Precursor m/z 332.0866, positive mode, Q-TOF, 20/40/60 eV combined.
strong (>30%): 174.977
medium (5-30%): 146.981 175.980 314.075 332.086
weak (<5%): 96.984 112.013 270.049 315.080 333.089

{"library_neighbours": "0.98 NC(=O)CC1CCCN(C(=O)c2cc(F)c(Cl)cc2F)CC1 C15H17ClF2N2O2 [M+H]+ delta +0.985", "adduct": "[M+H]+", "neutral_mass": "331.0787", "formula": "C15H16ClF2NO3", "fragments": "314.075 C15H15ClF2NO2+, 270.049 C13H11ClF2NO+, 174.977 C7H2ClF2O+, 146.981 C6H2ClF2+", "groups": "carboxylic acid; amide; benzene ring; aryl fluoride; aryl chloride", "smiles": "O=C(O)CC1CCCN(C(=O)c2cc(F)c(F)cc2Cl)CC1"}
